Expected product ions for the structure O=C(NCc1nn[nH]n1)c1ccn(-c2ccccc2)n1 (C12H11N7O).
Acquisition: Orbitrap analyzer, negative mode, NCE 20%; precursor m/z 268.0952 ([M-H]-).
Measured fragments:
high (30-100%):
186.0666 [C10H8N3O-], 268.0945 [C12H10N7O-]
mid (5-30%):
41.9981 [CNO-], 42.0093, 143.0609 [C9H7N2-], 225.0775
